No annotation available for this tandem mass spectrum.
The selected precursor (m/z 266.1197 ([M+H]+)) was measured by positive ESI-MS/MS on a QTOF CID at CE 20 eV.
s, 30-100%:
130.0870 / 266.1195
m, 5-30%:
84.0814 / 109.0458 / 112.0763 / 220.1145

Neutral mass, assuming [M+H]+: 266.1197 - 1.0073 = 265.1124 Da.
Filtering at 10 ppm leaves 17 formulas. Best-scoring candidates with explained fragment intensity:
C14H16FNO3 +3.8 ppm, 100%
C8H17FN5O2P +7.7 ppm, 89%
C17H15NO2 +8.1 ppm, 76%
C11H20FNO3S -8.9 ppm, 87%
C7H13F2N7O2 +9.6 ppm, 89%
m/z 220.1145 fits C14H16FNO3 (as C13H15FNO+) and rules out C7H13F2N7O2.
Since C14H16FNO3 explains more fragment intensity than any rival, it was chosen (+3.8 ppm, RDBE 7).
The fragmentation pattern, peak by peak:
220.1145 C13H15FNO+, loss of formic acid (or H2O + CO) (CH2O2)
130.0870 C6H12NO2+, loss of C8H5FO
112.0763 C6H10NO+, loss of C8H7FO2
109.0458 C7H6F+, loss of C7H11NO3; fluorobenzyl
84.0814 C5H10N+, loss of C9H7FO3
Likely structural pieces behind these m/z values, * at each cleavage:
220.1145 *C1(C)CCN(C(=O)Cc2ccc(F)cc2)C1
130.0870 *N1CCC(C)(C(=O)O)C1
109.0458 *Cc1ccc(F)cc1
84.0814 *N1CCC(*)(C)C1
Compound: CC1(C(=O)O)CCN(C(=O)Cc2ccc(F)cc2)C1; Formula: C14H16FNO3
Caveat: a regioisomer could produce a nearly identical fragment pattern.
